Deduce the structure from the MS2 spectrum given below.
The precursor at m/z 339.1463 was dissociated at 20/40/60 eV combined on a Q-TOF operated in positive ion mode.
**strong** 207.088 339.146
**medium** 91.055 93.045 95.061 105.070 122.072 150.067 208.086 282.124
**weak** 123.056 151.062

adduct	[M+H]+
precursor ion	C18H19N4O3+
fragments	207.088 C9H11N4O2+; 150.067 C7H8N3O+; 105.070 C8H9+; 91.055 C7H7+
diagnostic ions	91.055 = benzyl/tropylium
formula	C18H18N4O3
rdbe	12
smiles	Cn1c(=O)c2cc(NC(=O)CCc3ccccc3)cnc2n(C)c1=O
